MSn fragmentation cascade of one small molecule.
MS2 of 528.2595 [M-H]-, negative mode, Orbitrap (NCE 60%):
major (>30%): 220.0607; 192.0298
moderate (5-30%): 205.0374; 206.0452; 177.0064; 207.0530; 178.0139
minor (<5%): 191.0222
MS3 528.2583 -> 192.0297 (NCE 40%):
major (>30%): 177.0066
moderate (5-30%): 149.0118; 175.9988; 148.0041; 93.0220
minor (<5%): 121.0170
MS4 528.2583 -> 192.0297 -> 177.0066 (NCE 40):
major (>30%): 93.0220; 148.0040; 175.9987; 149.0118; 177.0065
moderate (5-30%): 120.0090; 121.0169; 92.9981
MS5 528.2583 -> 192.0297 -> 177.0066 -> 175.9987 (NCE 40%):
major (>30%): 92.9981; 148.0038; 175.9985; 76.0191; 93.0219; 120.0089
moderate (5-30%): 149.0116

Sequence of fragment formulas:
C29H38NO8- -(C20H32O4)-> C9H6NO4- -(CH3)-> C8H3NO4- -(H)-> C8H2NO4-
1. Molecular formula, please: C29H39NO8
2. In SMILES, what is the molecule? COc1cc2c(c(O)c1OCC=C(C)CCC=C(C)CCC=C(C)C)CN(C(CCC(=O)O)C(=O)O)C2=O
